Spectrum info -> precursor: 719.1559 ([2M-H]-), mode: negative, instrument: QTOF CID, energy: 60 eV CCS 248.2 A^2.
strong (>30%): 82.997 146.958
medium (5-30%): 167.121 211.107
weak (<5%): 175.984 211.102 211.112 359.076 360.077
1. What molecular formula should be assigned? C14H20N2O5S2
2. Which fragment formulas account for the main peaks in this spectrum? 167.121 C9H15N2O-, 146.958 C4H3O2S2-, 82.997 C4H3S-
3. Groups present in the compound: carboxylic acid; amide; sulfonamide; thiophene
4. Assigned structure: C(=O)(O)C1(NC(=O)CN(C)S(=O)(=O)c2cccs2)CCCCC1
5. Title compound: 1-[2-(N-methylthiophene-2-sulfonamido)acetamido]cyclohexane-1-carboxylic acid
